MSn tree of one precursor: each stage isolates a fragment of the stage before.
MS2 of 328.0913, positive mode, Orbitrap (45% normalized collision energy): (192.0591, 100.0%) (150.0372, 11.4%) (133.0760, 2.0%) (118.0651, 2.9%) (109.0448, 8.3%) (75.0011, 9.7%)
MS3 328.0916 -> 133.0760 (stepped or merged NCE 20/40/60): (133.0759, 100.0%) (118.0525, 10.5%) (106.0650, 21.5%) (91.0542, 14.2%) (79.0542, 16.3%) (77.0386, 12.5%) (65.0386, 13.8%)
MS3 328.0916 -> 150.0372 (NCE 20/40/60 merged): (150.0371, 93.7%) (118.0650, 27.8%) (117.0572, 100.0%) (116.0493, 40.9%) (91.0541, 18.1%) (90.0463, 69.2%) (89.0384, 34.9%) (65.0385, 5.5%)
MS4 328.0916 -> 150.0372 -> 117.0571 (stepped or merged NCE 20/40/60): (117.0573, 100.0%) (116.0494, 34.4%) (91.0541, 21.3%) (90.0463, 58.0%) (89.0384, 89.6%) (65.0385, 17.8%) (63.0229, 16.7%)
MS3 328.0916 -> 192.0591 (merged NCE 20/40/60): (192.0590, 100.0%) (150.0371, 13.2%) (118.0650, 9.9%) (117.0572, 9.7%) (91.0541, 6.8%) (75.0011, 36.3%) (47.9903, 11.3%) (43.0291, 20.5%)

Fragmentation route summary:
C17H15FN3OS+ -(C8H5FO)-> C9H10N3S+
Q: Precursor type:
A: [M+H]+
Q: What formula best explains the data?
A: C17H14FN3OS
Q: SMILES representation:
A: Cc1ccccc1-c1nnc(NC(=O)Cc2ccc(F)cc2)s1
